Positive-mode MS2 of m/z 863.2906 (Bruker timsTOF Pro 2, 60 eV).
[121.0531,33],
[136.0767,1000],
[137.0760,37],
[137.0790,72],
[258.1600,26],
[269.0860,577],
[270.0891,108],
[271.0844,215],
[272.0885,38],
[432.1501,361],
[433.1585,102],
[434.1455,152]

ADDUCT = [2M+H]+
NEUTRAL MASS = 431.1412
FORMULA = C22H23ClFN3O3
RDBE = 12
SMILES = COc1ccccc1N1CCC(N2CCN(C(=O)c3c(F)cccc3Cl)CC2)C1=O
